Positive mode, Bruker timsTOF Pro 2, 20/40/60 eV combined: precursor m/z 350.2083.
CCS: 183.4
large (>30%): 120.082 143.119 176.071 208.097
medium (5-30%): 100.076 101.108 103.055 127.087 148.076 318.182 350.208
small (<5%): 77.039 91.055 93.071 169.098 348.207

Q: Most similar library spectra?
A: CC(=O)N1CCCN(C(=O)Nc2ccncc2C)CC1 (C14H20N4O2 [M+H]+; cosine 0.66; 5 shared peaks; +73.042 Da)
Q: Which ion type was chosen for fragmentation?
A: [M+H]+
Q: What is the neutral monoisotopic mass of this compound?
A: 349.2002
Q: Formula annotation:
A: C18H27N3O4
Q: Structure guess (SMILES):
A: CCCc1c(C(=O)N2CCCN(C(C)=O)CC2)[nH]c(C)c1C(=O)OC
